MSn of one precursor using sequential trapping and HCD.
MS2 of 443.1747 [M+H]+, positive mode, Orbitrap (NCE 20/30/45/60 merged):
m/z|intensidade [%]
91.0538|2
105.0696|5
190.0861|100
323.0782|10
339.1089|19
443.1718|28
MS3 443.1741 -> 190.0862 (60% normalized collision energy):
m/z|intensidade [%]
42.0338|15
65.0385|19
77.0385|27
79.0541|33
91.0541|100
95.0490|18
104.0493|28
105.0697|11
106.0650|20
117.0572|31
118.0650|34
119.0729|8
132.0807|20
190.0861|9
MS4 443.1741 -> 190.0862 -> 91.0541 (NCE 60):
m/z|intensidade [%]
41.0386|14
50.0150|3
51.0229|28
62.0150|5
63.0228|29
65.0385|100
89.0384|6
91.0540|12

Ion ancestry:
C22H27N4O4S+ -(C11H15N3O2S)-> C11H12NO2+
What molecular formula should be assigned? C22H26N4O4S. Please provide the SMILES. N1(C2CC2)c2ccccc2N(CCNC(=O)c2ccc(N3CCOCC3)cc2)S1(=O)=O.
